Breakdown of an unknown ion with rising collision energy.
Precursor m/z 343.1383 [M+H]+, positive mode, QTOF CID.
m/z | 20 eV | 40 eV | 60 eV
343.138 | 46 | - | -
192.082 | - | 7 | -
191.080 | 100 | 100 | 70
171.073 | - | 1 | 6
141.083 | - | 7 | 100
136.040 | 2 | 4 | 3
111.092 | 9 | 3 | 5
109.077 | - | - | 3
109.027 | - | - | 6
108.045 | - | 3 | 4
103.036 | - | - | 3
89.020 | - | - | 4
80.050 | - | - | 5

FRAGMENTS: 191.080 C8H10F3N2+
FORMULA: C15H17F3N4O2
SMILES: Cc1nn(C)c(C)c1C(NC(=O)c1ncoc1C1CC1)C(F)(F)F
